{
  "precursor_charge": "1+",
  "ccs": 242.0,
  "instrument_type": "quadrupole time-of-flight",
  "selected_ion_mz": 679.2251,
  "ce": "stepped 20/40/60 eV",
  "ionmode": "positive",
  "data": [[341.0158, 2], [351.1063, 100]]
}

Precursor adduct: [2M+Na]+. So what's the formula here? C16H16N4O4. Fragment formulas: 351.1063 C16H16N4NaO4+.
